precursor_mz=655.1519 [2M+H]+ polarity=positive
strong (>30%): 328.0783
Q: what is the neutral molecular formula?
C13H17N3O3S2
Which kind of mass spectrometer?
Bruker timsTOF Pro 2
Which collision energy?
20 eV
Collision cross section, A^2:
235.7
